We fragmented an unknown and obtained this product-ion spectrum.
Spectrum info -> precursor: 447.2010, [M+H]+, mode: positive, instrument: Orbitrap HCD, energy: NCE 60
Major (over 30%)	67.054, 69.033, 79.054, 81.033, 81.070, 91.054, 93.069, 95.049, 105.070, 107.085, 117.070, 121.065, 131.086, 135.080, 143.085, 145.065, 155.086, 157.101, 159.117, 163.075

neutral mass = 446.1941
fragments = 145.065 C10H9O+, 143.085 C11H11+, 117.070 C9H9+, 105.070 C8H9+, 95.049 C6H7O+, 93.069 C7H9+, 81.033 C5H5O+, 79.054 C6H7+
formula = C24H30O8
name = Gnaphalidin
smiles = CC(=O)OCC12C(=O)CC(C)C3(CC(c4ccoc4)OC3OC(C)=O)C1CCCC21CO1
reported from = Teucrium gnaphalodes
